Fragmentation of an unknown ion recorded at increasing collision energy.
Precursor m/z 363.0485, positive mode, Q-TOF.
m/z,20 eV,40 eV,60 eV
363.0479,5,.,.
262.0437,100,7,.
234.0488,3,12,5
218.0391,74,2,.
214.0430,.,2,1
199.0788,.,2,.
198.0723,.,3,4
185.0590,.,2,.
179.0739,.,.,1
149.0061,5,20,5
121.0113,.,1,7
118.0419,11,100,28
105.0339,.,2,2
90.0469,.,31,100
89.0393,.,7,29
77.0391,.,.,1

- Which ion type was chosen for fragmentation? [M+H]+
- Interpreted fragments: 218.0391 C10H8N3OS+
- What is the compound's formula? C16H12ClFN4OS
- Best-matching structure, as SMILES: O=C(Nc1cc(Cl)ccc1F)c1ccc(CSc2nnc[nH]2)cc1
- State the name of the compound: N-(5-chloro-2-fluorophenyl)-4-[(4H-1,2,4-triazol-3-ylsulfanyl)methyl]benzamide
